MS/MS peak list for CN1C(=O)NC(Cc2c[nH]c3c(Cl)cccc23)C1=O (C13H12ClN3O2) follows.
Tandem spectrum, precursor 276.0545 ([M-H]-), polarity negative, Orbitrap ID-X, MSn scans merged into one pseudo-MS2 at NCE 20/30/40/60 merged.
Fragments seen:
41.9983 489 CNO-
44.0138 63 CH2NO-
72.0090 26 C2H2NO2-
113.0354 999 C4H5N2O2-
276.0537 455 C13H11ClN3O2-
